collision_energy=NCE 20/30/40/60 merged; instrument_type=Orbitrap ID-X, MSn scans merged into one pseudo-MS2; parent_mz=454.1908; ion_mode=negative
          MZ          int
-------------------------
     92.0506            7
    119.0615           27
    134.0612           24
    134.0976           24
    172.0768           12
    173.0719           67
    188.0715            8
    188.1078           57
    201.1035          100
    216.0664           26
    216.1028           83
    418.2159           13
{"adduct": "[M+Cl]-", "neutral_mass": "419.2209", "formula": "C25H29N3O3", "smiles": "C1(C(=O)Nc2ccc(C(C)C)cc2)CC(=O)N(c2cccc(NC(=O)C3CCC3)c2)C1", "name": "1-(3-CYCLOBUTANEAMIDOPHENYL)-5-OXO-N-[4-(PROPAN-2-YL)PHENYL]PYRROLIDINE-3-CARBOXAMIDE"}
